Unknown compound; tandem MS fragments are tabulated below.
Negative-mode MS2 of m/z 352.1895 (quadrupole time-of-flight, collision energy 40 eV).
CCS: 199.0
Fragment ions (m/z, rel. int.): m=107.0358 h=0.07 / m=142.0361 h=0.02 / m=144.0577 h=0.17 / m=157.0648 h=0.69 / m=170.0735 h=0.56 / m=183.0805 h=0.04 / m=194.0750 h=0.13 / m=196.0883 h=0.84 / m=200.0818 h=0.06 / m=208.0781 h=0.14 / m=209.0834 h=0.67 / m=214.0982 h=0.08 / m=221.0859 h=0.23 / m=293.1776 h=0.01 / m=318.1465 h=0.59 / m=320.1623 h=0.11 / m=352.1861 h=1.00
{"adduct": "[M-H]-", "formula": "C18H23N7O", "smiles": "n1nc(C)n(C)c1CN1CC(OC)CC1c1nc(-c2cccnc2)c[nH]1"}
